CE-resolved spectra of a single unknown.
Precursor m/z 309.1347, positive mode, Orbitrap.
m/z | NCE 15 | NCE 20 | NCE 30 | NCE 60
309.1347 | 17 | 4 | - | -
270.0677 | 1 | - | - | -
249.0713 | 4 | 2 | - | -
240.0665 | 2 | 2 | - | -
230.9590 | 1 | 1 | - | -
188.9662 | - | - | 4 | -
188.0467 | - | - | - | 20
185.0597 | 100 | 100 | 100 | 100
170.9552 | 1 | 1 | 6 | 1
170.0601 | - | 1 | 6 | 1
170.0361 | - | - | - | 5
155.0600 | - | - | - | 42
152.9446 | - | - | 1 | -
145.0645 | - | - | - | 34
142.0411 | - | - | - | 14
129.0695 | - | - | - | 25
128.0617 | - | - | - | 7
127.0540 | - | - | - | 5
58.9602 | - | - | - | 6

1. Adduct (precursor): [M+H]+
2. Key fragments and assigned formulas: 185.0597 C12H9O2+; 145.0645 C10H9O+; 129.0695 C10H9+
3. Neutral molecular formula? C17H16N4O2
4. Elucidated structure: COc1cc2ccccc2cc1C(=O)N1CC(n2nccn2)C1
